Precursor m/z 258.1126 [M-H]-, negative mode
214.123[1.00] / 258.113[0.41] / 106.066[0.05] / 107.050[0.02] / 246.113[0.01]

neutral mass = 259.1208
formula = C15H17NO3
smiles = c1cc(C)c(C(=O)O)cc1NC(=O)C1C2CCCC21
instrument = Orbitrap ID-X
collision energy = NCE 20%
